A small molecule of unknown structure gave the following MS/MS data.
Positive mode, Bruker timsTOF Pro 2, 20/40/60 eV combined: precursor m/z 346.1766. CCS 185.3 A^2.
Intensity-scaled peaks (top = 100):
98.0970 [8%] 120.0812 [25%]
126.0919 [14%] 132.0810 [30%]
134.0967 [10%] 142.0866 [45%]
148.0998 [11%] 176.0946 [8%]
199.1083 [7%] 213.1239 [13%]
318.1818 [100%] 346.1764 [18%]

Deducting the [M+H]+ adduct from the precursor gives 346.1766 - 1.0073 = 345.1693 Da.
10 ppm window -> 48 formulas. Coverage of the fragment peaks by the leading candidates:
C11H23N9O2S -0.6 ppm, 100%
C18H23N3O4 +1.4 ppm, 100%
C12H24N7O3P +4.3 ppm, 100%
Coverage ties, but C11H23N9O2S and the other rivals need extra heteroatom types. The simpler C18H23N3O4 is right (+1.4 ppm; RDBE 9).
Main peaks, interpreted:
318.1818 C17H24N3O3+, loss of carbon monoxide (CO)
213.1239 C10H17N2O3+, loss of C8H7NO
176.0946 C10H12N2O+, loss of C8H12NO3
148.0998 C9H12N2+, loss of C9H12NO4
142.0866 C7H12NO2+, loss of C11H12N2O2
134.0967 C9H12N+, loss of C9H12N2O4
132.0810 C9H10N+, loss of C9H14N2O4
126.0919 C7H12NO+, loss of C11H12N2O3
120.0812 C8H10N+, loss of C10H14N2O4
Assign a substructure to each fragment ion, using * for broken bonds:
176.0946 *N1CCN(c2ccccc2)C(=O)C1
126.0919 *CN1CCCCC(*)C1=O
120.0812 *CCN(*)c1ccccc1
Our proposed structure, O=C(O)CN1CCCCC(N2CCN(c3ccccc3)C(=O)C2)C1=O, matches the formula C18H23N3O4.
